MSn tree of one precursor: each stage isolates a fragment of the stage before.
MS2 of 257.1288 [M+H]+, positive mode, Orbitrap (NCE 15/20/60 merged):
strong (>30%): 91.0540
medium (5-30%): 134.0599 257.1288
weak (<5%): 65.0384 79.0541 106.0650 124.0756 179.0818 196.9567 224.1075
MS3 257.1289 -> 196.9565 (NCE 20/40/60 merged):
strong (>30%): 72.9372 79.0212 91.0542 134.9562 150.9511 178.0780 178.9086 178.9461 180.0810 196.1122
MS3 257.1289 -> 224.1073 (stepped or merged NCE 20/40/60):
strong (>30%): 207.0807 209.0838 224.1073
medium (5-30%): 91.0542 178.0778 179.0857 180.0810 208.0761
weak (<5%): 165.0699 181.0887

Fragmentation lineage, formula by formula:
C15H17N2O2+ -(H3NO)-> C15H14NO+
Assigned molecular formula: C15H16N2O2
Class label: Benzene and substituted derivatives / Phenylmethylamines
Structure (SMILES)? Cc1ccc(C(=O)NO)cc1NCc1ccccc1
So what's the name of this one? TH34
